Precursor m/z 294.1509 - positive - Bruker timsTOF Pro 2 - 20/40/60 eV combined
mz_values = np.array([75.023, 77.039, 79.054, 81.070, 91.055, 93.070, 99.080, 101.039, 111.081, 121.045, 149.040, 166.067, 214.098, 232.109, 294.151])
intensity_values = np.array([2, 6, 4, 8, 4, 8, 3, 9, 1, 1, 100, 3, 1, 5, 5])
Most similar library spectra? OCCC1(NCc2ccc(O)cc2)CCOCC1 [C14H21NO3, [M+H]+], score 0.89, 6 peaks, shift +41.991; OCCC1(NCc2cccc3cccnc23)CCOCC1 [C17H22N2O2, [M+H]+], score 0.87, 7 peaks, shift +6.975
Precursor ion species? [M+H]+
Neutral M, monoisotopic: 293.1427
What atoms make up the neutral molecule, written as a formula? C16H20FNO3
What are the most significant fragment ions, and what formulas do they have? 149.040 C9H6FO+, 101.039 C8H5+, 81.070 C6H9+
For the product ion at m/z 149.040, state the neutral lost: C7H15NO2
Please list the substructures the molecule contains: alcohol, secondary amine, benzene ring, furan, aryl fluoride
In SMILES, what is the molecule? OCCC1(NCc2cc3cc(F)ccc3o2)CCOCC1
Compound: 2-(4-{[(5-fluoro-1-benzofuran-2-yl)methyl]amino}oxan-4-yl)ethan-1-ol
